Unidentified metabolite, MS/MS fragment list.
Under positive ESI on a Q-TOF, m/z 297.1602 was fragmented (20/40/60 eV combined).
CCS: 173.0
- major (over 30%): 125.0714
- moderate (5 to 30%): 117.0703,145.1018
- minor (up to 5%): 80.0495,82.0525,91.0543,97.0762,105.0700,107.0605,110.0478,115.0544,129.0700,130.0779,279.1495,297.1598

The [M+H]+ assignment implies a neutral mass of 297.1602 - 1.0073 = 296.1529 Da.
With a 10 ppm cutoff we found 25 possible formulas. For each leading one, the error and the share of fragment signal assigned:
C18H20N2O2 +1.5 ppm, 100%
C15H21FN2O3 -2.4 ppm, 100%
C11H17FN8O +6.7 ppm, 100%
C15H24N2O2S -9.9 ppm, 98%
Tied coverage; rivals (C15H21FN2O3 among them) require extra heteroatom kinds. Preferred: C18H20N2O2, +1.5 ppm, RDBE 10.
The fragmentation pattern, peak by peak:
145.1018 C11H13+, loss of C7H8N2O2
130.0779 C10H10+, loss of C8H11N2O2
125.0714 C6H9N2O+, loss of C12H12O
117.0703 C9H9+, loss of C9H12N2O2
110.0478 C5H6N2O+, loss of C13H15O
107.0605 C6H7N2+, loss of C12H14O2
105.0700 C8H9+, loss of C10H12N2O2
Rough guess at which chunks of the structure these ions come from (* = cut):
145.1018 *Cc1ccc2c(c1)CCCC2
130.0779 *c1ccc2c(c1)CCCC2
125.0714 *Nc1cccn(C)c1=O
110.0478 *Nc1cccn(*)c1=O
Taken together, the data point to N-(1-methyl-2-oxo-1,2-dihydropyridin-3-yl)-2-(5,6,7,8-tetrahydronaphthalen-2-yl)acetamide (C18H20N2O2; N(C(=O)Cc1ccc2c(c1)CCCC2)c1cccn(C)c1=O).
